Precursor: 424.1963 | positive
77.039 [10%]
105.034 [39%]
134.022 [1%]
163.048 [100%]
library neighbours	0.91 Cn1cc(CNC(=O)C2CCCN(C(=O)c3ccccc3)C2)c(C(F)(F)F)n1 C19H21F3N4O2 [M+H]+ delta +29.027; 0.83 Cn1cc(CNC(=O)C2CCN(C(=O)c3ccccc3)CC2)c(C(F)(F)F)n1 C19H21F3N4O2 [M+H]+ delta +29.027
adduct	[M+H]+
candidate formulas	C23H26FN5S (-0.6 ppm), C17H25F4N5O3 (-0.8 ppm), C20H24F3N5O2 (+1.9 ppm); 115 CHNOPSFCl formulas within 10 ppm
formula	C20H24F3N5O2
fragments	163.048 C6H6F3N2+
smiles	CN(Cc1cn(C)nc1C(F)(F)F)C(=O)NC1CCCN(C(=O)c2ccccc2)C1
instrument	Bruker timsTOF Pro 2
collision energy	60 eV
ccs	191.3
